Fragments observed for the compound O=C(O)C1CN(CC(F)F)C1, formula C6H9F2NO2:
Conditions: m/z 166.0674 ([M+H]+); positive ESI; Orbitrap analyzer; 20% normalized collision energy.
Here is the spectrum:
dominant [over 30%]: m/z 55.0177 [C3H3O+] 94.0461 [C3H6F2N+] 166.0676 [C6H10F2NO2+]
intermediate [5 to 30%]: m/z 122.0775 [C5H10F2N+]
minor [up to 5%]: m/z 73.0282 [C3H5O2+] 148.0569 [C6H8F2NO+]
